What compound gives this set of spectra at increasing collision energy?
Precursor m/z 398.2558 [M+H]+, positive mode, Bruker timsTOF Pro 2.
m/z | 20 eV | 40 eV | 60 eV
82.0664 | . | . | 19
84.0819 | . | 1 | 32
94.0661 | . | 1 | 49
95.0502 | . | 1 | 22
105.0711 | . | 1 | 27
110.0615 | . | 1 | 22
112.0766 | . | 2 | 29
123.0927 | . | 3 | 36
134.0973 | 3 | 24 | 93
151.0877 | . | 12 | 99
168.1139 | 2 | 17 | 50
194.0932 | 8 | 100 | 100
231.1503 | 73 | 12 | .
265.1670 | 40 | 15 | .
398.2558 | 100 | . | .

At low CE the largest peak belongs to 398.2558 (C22H32N5O2+); by high CE, 194.0932 (C9H12N3O2+) is largest.
1. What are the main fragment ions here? 265.1670 C13H21N4O2+; 231.1503 C14H19N2O+; 194.0932 C9H12N3O2+; 168.1139 C8H14N3O+; 151.0877 C8H11N2O+; 134.0973 C9H12N+; 123.0927 C7H11N2+; 112.0766 C6H10NO+
2. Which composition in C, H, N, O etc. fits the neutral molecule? C22H31N5O2
3. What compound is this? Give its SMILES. n1oc(C2CCN(C(=O)NCC(C)(C)N3CCc4ccccc4C3)CC2)nc1C
